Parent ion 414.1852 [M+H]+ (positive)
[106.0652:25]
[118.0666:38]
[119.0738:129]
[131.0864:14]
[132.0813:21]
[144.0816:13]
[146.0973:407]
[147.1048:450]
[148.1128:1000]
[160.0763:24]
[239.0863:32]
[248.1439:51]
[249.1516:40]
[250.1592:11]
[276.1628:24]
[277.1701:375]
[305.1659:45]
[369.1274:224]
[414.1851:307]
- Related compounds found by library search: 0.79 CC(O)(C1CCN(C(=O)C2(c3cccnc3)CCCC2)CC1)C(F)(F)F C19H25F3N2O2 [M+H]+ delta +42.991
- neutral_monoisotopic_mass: 413.1773
- Candidate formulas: C13H27F4N3O7 (-1.4 ppm), C22H27N3O3S (+1.5 ppm), C19H25F6NO2 (-2.5 ppm), C23H28NO4P (+5.6 ppm); 109 CHNOPSFCl formulas within 10 ppm
- MolecularFormula: C22H27N3O3S
- Annotated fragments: 369.1274 C20H21N2O3S+, 277.1701 C19H21N2+, 148.1128 C10H14N+, 147.1048 C10H13N+, 146.0973 C10H12N+
- Deduced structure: c1cc2c(c(S(=O)(=O)N(C)C)c1)CCN(C(=O)C1(c3cccnc3)CCCC1)C2
- Instrument: Bruker timsTOF Pro 2
- Which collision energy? 40 eV
- CCS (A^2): 188.7
